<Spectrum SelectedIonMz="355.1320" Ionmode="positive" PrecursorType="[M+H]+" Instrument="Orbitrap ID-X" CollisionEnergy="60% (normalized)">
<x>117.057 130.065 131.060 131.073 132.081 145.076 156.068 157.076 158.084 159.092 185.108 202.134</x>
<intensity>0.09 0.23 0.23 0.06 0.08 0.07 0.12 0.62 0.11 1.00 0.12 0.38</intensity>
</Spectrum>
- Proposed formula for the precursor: C19H20ClN4O+
- Propose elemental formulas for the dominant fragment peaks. 202.134 C12H16N3+, 159.092 C10H11N2+, 157.076 C10H9N2+, 131.060 C8H7N2+, 130.065 C9H8N+
- what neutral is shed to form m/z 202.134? C7H4ClNO
- So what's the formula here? C19H19ClN4O
- Key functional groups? aniline nitrogen; urea; benzene ring; indole; piperazine; aryl chloride
- What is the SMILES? O=C(Nc1ccc(Cl)cc1)N1CCN(c2cccc3[nH]ccc23)CC1
